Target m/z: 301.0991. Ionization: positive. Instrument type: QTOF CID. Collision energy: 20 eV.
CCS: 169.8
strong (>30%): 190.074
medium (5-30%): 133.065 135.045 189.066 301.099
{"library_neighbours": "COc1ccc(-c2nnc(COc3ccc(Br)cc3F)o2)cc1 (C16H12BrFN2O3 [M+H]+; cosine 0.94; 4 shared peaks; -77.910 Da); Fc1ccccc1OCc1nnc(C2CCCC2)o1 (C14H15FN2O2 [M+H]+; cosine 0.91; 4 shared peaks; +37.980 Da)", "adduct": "[M+H]+", "formula": "C16H13FN2O3", "fragments": "189.066 C10H9N2O2+", "smiles": "COc1ccc(-c2nnc(COc3ccccc3F)o2)cc1", "name": "2-[(2-fluorophenoxy)methyl]-5-(4-methoxyphenyl)-1,3,4-oxadiazole"}
